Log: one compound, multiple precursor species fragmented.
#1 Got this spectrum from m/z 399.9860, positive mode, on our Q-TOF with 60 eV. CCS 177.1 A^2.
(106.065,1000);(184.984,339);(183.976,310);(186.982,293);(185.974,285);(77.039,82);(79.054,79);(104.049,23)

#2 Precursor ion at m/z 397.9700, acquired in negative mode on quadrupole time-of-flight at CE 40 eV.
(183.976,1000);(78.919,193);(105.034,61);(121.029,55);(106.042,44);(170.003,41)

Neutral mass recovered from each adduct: 398.9787 from 399.9860 as [M+H]+, 398.9773 from 397.9700 as [M-H]-.
FORMULA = C15H14BrNO5S
FRAGMENTS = from the [M-H]- precursor, 183.976 C7H7BrN-, 121.029 C7H5O2-, 106.042 C7H6O-, 105.034 C7H5O-, 78.919 Br-
SMILES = COc1ccc(C(=O)O)cc1S(=O)(=O)Nc1ccc(C)cc1Br
